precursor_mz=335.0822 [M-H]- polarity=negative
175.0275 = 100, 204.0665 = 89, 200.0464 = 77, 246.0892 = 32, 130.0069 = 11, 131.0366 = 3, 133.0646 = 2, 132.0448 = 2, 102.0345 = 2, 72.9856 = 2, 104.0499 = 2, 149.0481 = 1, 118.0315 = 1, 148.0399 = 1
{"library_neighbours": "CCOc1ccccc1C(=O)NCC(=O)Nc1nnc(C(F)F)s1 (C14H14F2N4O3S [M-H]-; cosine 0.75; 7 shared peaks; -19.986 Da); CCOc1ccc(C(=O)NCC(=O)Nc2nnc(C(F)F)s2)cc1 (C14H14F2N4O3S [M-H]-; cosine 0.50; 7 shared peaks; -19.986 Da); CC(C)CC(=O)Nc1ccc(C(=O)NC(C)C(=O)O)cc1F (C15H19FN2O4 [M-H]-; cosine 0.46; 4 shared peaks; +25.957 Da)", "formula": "C14H16N4O4S", "fragments": "204.0665 C11H10NO3-; 130.0069 C3H4N3OS-", "smiles": "c1cccc(OCC)c1C(=O)NCC(=O)Nc1nnc(CO)s1", "instrument": "Bruker timsTOF Pro 2", "collision_energy": "40 eV", "ccs": "177.4"}
